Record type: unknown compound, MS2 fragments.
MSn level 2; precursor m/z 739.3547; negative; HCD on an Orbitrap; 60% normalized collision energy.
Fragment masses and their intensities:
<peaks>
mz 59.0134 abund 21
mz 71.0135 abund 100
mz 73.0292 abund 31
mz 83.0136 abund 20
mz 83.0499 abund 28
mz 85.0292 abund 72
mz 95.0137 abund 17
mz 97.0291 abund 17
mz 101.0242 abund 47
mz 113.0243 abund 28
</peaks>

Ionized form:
[M+HCOO]-
Monoisotopic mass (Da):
694.3564
For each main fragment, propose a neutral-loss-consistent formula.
113.0243 C5H5O3-; 101.0242 C4H5O3-; 85.0292 C4H5O2-; 73.0292 C3H5O2-; 71.0135 C3H3O2-
Write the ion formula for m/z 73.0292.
C3H5O2-
What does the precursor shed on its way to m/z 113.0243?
C32H50O12
Formula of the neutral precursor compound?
C36H54O13
NPClassifier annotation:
Terpenoids / Steroids
Can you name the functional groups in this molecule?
lactone, aldehyde, alcohol, methoxy, glycoside, steroid-type tetracycle
Resolved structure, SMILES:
COC1CC(OC2CCC3(C=O)C(CCC4C3CCC3(C)C(C5=CC(=O)OC5)CCC43O)C2)OC(C)C1OC1OC(CO)C(O)C(O)C1O
Known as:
Boivinide c
Which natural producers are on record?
Strophanthus boivinii
